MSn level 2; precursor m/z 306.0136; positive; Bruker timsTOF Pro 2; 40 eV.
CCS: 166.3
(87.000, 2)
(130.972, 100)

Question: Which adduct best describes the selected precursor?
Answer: [M+H]+
Question: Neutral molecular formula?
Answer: C10H12ClN3O2S2
Question: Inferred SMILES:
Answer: CN(C)S(=O)(=O)c1cnn(Cc2ccc(Cl)s2)c1
